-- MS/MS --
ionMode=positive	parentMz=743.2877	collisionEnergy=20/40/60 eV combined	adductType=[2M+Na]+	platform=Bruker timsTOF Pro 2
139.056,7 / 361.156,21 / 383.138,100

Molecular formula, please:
C19H21FN2O4
Which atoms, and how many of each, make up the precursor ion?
C38H42F2N4NaO8+
